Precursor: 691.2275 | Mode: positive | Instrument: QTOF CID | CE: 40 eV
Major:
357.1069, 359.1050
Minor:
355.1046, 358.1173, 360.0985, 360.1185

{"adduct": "[2M+Na]+", "formula": "C16H19ClN4O2"}
